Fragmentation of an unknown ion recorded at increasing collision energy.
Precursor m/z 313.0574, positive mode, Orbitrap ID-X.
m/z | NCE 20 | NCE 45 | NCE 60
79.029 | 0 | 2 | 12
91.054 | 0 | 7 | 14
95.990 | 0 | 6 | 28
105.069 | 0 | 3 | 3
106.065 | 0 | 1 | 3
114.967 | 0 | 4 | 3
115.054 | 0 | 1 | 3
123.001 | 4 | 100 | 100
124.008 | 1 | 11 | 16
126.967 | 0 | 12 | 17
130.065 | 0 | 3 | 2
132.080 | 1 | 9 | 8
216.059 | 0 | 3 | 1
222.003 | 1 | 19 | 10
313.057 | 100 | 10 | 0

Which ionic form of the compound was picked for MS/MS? [M+H]+. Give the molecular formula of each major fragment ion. 222.003 C8H6N4S2+, 91.054 C7H7+. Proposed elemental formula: C15H12N4S2. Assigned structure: c1ccc(CCc2nnc3sc(-c4cccs4)nn23)cc1.
